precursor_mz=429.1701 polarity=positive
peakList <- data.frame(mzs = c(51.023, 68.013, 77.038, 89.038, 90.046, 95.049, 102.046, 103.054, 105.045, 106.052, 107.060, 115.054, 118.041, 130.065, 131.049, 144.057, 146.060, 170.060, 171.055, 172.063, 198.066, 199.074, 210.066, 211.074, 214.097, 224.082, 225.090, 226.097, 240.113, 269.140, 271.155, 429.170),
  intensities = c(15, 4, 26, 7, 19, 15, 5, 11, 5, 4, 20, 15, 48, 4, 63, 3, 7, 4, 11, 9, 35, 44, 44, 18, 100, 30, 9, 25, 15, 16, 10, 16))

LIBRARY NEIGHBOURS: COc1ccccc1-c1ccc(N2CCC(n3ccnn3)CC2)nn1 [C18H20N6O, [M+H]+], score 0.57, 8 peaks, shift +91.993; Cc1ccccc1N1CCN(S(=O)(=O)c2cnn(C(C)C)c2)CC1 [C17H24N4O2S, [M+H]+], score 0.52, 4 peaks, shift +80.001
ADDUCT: [M+H]+
FORMULA: C20H24N6O3S
FRAGMENTS: 224.082 C13H10N3O+; 214.097 C12H12N3O+; 210.066 C12H8N3O+; 198.066 C11H8N3O+; 77.038 C6H5+
SMILES: Cc1n[nH]c(C)c1S(=O)(=O)N(C)C1CN(c2ccc(-c3ccccc3OC)nn2)C1
INSTRUMENT: Orbitrap ID-X, MSn scans merged into one pseudo-MS2
COLLISION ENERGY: NCE 20/40/45/60 merged
